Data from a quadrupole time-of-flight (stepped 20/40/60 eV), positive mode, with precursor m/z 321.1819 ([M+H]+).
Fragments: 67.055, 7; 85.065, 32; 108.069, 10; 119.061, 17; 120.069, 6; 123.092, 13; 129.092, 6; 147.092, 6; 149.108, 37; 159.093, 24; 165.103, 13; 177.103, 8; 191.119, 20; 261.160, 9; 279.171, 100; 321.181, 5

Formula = C17H24N2O4
Smiles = CC(=O)N(C)c1ccccc1NC(=O)C(C)OCC1CCCO1
